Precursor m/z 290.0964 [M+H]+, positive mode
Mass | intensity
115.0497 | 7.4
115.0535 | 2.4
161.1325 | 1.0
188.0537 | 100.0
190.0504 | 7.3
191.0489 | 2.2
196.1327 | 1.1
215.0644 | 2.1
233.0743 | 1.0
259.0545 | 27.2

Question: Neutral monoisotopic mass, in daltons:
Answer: 289.0885
Question: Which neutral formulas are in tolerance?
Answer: C14H15N3O2S (+2.2 ppm), C8H15ClF3N5O (-9.0 ppm), C14H12FN3O3 (+9.9 ppm); 40 CHNOPSFCl formulas within 10 ppm
Question: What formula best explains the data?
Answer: C14H15N3O2S
Question: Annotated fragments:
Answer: 259.0545 C13H11N2O2S+, 188.0537 C11H10NS+, 115.0497 C4H7N2O2+
Question: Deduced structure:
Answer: C(=O)(CNc1cccc(-c2ccsc2)c1)NC(=O)NC
Question: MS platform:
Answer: Bruker timsTOF Pro 2
Question: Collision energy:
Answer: 20 eV
Question: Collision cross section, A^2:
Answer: 171.7
